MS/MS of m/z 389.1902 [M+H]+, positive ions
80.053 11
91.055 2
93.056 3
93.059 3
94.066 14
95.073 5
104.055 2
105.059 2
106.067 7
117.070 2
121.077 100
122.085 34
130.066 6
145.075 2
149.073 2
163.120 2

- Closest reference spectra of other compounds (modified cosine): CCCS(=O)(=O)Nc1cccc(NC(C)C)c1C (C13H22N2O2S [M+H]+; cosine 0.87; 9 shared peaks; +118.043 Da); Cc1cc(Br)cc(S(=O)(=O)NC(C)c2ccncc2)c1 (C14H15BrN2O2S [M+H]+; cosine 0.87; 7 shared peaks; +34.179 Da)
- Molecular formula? C21H28N2O3S
- Structure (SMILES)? O=S(=O)(Nc1cccc(NC(=O)CCC)c1C)c1ccc(CC(C)C)cc1
- Instrument: Bruker timsTOF Pro 2
- Which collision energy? 60 eV
- Collision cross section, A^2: 207.6
